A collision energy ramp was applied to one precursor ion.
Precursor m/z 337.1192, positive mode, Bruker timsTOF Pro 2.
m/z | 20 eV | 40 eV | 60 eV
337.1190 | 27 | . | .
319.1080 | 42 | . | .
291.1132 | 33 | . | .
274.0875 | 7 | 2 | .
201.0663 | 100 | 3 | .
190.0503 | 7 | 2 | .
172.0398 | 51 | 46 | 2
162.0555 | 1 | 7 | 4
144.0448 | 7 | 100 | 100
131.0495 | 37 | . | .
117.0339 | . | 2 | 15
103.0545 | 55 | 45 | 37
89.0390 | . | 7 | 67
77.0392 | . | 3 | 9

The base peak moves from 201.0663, C11H9N2O2+, at the lowest energy to 144.0448, C9H6NO+, at the highest.
ADDUCT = [M+H]+
FORMULA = C19H16N2O4
SMILES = O=C(NCC(C(=O)O)c1ccccc1)c1cc2ccccc2c(=O)[nH]1
